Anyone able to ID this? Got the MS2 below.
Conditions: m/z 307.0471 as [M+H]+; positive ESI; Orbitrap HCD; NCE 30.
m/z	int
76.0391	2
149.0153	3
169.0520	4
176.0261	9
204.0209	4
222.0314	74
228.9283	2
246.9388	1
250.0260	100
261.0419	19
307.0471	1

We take [M+H]+, so the intact neutral weighs 307.0471 - 1.0073 = 306.0398 Da.
Only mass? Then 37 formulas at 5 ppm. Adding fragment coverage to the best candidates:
C10H9F3N4O2S 0.0 ppm, 99%
C13H11N2O5P -2.4 ppm, 99%
C14H11ClN2O4 -3.0 ppm, 99%
C9H8F2N4O6 -4.5 ppm, 99%
Fragment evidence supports C14H11ClN2O4 and C13H11N2O5P equally; accepted formula C14H11ClN2O4 at -3.0 ppm with RDBE 10.
Interpretation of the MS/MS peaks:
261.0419 C13H10ClN2O2+, loss of formic acid (or H2O + CO) (CH2O2)
204.0209 C11H7ClNO+, loss of C3H5NO3
176.0261 C10H7ClN+, loss of C4H5NO4
Fragments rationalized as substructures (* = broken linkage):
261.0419 *CNC(=O)c1ncc(-c2cccc(Cl)c2)cc1O
204.0209 *c1ncc(-c2cccc(Cl)c2)cc1O
Compound: Vadadustat. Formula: C14H11ClN2O4. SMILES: C(=O)(NCC(=O)O)c1ncc(-c2cccc(Cl)c2)cc1O.
What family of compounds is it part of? Organic acids and derivatives > Carboxylic acids and derivatives > Amino acids, peptides, and analogues
